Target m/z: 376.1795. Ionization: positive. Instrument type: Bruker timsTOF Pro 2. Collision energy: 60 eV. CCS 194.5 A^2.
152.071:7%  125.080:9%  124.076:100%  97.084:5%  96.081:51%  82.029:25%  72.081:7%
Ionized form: [M+H]+
What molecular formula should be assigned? C20H26ClN3O2
State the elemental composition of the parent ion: C20H27ClN3O2+
Proposed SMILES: Cc1nc(C(C)C)oc1C(=O)NCC(c1ccccc1Cl)N1CCCC1
